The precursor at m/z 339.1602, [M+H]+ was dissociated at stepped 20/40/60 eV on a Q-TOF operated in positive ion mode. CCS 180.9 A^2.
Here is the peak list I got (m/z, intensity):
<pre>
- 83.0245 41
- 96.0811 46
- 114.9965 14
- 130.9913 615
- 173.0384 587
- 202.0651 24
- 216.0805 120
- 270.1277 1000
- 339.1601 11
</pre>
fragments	270.1277 C12H20N3O2S+, 216.0805 C8H14N3O2S+, 130.9913 C3H3N2O2S+, 96.0811 C6H10N+
formula	C14H22N6O2S
rdbe	7
groups	sulfonamide; pyrazole
smiles	N1(S(=O)(=O)c2cnn(C(C)C)c2)CCCC(n2ccnn2)CC1
